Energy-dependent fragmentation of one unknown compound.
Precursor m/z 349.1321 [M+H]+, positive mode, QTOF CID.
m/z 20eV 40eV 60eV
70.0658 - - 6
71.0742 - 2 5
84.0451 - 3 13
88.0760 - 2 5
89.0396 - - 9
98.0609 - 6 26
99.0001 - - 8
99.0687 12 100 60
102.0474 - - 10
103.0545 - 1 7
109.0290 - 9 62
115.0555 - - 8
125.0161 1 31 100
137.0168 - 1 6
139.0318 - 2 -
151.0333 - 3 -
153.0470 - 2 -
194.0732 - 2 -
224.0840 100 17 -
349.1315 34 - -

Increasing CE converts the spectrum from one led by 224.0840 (C12H15ClNO+) to one led by 125.0161 (C7H6Cl+).
fragments: 224.0840 C12H15ClNO+; 125.0161 C7H6Cl+; 109.0290 C6H5O2+; 99.0687 C5H9NO+; 98.0609 C5H8NO+; 84.0451 C4H6NO+
formula: C18H21ClN2O3
smiles: Cc1ccoc1C(=O)NC(c1ccc(Cl)cc1)C1CN(C)CCO1
